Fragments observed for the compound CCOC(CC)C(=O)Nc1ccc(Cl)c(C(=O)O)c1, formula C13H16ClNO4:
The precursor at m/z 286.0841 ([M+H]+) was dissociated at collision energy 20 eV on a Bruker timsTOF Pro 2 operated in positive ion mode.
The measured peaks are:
m/z	I(rel) %	annotation
286.085	3	C13H17ClNO4+
268.074	10	C13H15ClNO3+
240.042	6	C11H11ClNO3+
222.032	18	C11H9ClNO2+
197.996	74	C8H5ClNO3+
179.985	3	C8H3ClNO2+
172.017	3
170.001	20	C7H5ClNO2+
154.006	6	C7H5ClNO+
87.081	100	C5H11O+
Ion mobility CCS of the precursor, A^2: 167.7
